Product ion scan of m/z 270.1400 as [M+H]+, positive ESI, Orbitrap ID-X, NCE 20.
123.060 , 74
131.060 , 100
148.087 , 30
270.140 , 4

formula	C16H16FN3
fragments	148.087 C8H10N3+; 131.060 C8H7N2+; 123.060 C8H8F+
smiles	CC(NCc1ccc2cn[nH]c2c1)c1ccccc1F
